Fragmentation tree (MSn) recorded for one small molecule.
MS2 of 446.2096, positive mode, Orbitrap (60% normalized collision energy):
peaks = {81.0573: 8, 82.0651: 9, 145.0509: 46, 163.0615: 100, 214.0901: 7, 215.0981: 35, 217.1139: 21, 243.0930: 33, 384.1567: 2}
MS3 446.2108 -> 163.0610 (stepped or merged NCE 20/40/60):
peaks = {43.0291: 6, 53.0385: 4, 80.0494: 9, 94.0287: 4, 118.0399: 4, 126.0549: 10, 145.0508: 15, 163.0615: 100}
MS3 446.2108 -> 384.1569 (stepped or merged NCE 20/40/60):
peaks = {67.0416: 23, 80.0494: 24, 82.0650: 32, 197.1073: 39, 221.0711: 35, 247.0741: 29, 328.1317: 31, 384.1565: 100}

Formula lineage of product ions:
C24H25FN7O+ -(C3H7F)-> C21H18N7O+
- Precursor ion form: [M+H]+
- Anyone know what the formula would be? C24H24FN7O
- Which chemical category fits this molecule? Imidazoles
- Compound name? Selonsertib
- Propose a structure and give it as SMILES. Cc1cc(F)c(C(=O)Nc2cccc(-c3nncn3C(C)C)n2)cc1-n1cnc(C2CC2)c1
